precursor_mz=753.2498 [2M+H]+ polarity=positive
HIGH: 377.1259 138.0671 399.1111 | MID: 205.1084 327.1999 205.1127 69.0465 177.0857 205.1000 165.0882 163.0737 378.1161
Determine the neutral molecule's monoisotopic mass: 376.1205. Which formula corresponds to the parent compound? C17H20N4O4S. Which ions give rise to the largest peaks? 205.1084 C10H13N4O+, 138.0671 C6H8N3O+. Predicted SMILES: c1cc(S(=O)(=O)N2CCN(c3cc(C(N)=O)ccn3)CC2)ccc1OC. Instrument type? Bruker timsTOF Pro 2. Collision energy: 60 eV.
